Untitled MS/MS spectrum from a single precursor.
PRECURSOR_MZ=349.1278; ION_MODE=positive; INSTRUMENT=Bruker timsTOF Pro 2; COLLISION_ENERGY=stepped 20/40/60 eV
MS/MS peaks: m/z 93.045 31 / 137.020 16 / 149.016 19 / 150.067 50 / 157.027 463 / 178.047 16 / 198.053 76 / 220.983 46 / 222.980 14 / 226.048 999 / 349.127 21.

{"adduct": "[M+H]+", "formula": "C17H15F3N4O", "smiles": "c1(C(=O)N(C)Cc2cnccn2)cc2cc(C(F)(F)F)ccc2n1C"}
